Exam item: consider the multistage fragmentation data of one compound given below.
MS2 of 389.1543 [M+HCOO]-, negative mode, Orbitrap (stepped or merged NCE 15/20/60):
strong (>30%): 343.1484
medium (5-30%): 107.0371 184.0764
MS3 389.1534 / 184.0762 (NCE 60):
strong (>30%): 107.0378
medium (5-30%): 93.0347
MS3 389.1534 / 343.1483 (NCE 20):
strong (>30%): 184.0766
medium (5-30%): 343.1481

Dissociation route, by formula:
C20H25N2O4S-, minus C8H15NO3S gives C12H10NO-
C20H25N2O4S-, minus CH2O2 gives C19H23N2O2S-
Question: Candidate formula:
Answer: C19H24N2O2S
Question: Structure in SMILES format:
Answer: C(CNC(=S)Nc1ccc(Oc2ccccc2)cc1)COC(C)C
